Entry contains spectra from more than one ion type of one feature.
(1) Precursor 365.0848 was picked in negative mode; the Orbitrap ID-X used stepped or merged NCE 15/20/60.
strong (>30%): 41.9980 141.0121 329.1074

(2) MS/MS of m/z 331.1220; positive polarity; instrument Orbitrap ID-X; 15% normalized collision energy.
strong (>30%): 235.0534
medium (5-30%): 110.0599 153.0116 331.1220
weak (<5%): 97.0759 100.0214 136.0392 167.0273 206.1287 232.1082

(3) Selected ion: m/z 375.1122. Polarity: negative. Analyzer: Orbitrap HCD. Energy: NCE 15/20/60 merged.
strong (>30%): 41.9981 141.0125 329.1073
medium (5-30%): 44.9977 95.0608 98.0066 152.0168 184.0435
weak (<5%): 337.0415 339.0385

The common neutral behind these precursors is 330.1154 from 365.0848 as [M+Cl]-, 330.1147 from 331.1220 as [M+H]+, 330.1140 from 375.1122 as [M+HCOO]-.
{"formula": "C16H18N4O2S", "fragments": "from the [M+H]+ precursor, 235.0534 C11H11N2O2S+, 153.0116 C6H5N2OS+, 110.0599 C6H8NO+, 100.0214 C4H6NS+, 97.0759 C5H9N2+", "smiles": "Cc1cc(C)n(C(CNC(=O)Nc2cccs2)c2ccco2)n1"}
